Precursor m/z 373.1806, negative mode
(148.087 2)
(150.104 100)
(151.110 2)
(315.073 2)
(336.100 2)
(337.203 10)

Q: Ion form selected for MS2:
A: [M+Cl]-
Q: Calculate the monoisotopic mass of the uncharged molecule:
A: 338.2107
Q: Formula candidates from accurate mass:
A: C20H26N4O (+1.6 ppm), C19H30O5 (+5.5 ppm), C17H30N4OS (-8.4 ppm), C18H36Cl2O (-9.2 ppm); 25 CHNOPSFCl formulas within 10 ppm
Q: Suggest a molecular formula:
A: C20H26N4O
Q: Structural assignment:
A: O=C(NC(c1ccccc1)C1CCC1)N1CCCC(c2ncc[nH]2)C1
Q: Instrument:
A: Bruker timsTOF Pro 2
Q: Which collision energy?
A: 20/40/60 eV combined
Q: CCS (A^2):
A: 191.6
